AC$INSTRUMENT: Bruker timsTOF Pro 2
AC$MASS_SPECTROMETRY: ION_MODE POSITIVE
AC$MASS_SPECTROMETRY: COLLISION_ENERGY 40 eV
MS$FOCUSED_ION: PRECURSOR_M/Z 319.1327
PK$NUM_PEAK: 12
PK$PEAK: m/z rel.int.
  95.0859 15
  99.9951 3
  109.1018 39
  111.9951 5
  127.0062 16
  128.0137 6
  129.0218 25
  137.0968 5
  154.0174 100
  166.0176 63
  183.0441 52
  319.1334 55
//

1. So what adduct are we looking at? [M+H]+
2. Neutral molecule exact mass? 318.1247
3. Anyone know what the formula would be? C16H19ClN4O
4. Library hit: 2-{bicyclo[2.2.1]heptan-2-yl}-N-({6-chloro-[1,2,4]triazolo[4,3-a]pyridin-3-yl}methyl)acetamide
5. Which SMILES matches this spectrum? O=C(CC1CC2CCC1C2)NCc1nnc2ccc(Cl)cn12
